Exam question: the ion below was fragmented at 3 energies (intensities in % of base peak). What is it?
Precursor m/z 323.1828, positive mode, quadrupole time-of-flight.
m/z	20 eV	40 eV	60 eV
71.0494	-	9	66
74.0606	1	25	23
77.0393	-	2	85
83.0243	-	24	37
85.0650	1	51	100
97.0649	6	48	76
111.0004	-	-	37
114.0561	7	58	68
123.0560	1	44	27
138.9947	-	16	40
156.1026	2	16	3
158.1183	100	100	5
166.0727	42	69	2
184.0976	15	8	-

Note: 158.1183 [C8H16NO2+] is the top peak at low CE, replaced by 85.0650 [C5H9O+] once the energy is high.
Adduct: [M+H]+. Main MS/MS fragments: 184.0976 C9H14NO3+, 166.0727 C6H8N5O+, 158.1183 C8H16NO2+, 156.1026 C8H14NO2+, 123.0560 C6H7N2O+, 114.0561 C5H8NO2+, 97.0649 C6H9O+, 85.0650 C5H9O+. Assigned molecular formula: C14H22N6O3. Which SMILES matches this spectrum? O=C(NCc1nnnn1C1CC1)N1CCOC(C2CCCO2)C1. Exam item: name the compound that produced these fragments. N-[(1-cyclopropyl-1H-1,2,3,4-tetrazol-5-yl)methyl]-2-(oxolan-2-yl)morpholine-4-carboxamide.
